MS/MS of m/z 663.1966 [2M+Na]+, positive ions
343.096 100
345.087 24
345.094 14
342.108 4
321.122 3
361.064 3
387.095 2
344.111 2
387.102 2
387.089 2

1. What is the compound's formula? C15H17ClN4O2
2. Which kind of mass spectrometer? Bruker timsTOF Pro 2
3. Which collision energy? 20 eV
4. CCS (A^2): 263.3
